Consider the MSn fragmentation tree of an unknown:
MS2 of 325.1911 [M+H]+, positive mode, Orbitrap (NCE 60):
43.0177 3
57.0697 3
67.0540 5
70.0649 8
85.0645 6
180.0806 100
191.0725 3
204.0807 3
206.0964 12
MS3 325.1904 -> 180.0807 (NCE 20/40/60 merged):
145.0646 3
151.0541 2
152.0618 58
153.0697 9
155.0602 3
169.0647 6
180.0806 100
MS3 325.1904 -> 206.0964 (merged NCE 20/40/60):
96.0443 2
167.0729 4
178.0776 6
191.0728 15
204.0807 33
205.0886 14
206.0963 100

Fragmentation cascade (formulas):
C20H25N2O2+ -(C7H15NO2)-> C13H10N+
C20H25N2O2+ -(C5H13NO2)-> C15H12N+
- Which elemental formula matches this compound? C20H24N2O2
- Propose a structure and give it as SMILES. OC(CNCC1CCCO1)Cn1c2ccccc2c2ccccc21
